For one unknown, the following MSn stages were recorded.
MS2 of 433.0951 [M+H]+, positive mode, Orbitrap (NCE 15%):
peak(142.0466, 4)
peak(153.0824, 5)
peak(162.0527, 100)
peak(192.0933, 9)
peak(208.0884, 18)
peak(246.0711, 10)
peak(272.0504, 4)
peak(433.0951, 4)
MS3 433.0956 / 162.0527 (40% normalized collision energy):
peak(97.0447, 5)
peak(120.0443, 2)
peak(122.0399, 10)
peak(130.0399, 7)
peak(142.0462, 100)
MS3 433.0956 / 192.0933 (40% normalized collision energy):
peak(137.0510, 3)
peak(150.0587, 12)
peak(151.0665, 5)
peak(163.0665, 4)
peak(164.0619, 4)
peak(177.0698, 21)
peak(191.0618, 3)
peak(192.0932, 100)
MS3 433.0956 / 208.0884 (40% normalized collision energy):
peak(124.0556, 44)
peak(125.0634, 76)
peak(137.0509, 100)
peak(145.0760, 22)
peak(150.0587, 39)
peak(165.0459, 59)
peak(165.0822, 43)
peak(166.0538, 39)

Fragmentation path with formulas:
C17H17F4N4O3S+, minus C10H10FN3O3S gives C7H7F3N+
C17H17F4N4O3S+, minus C7H6F3NO3S gives C10H11FN3+
C17H17F4N4O3S+, minus C7H6F3NO2S gives C10H11FN3O+
- Formula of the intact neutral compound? C17H16F4N4O3S
- In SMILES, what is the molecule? CN1c2ccc(F)cc2N(CCNC(=O)Nc2ccccc2C(F)(F)F)S1(=O)=O
